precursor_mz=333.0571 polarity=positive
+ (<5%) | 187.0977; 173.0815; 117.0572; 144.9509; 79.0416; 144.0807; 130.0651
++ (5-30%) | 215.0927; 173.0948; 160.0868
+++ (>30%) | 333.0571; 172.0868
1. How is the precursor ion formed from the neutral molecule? [M+H]+
2. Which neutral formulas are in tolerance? C15H13ClN4OS (-0.1 ppm), C8H12F3N4O5P (+0.2 ppm), C14H15Cl2FN2O2 (+1.1 ppm), C14H17ClO5S (+3.9 ppm); 48 CHNOPSFCl formulas within 5 ppm
3. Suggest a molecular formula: C15H13ClN4OS
4. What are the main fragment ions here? 215.0927 C11H11N4O+, 187.0977 C10H11N4+, 173.0948 C10H11N3+, 172.0868 C10H10N3+, 160.0868 C9H10N3+
5. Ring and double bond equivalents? 11
6. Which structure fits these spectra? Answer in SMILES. Cn1nc(-c2ccncc2)cc1CNC(=O)c1ccc(Cl)s1
7. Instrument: Orbitrap ID-X
8. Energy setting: stepped or merged NCE 20/60
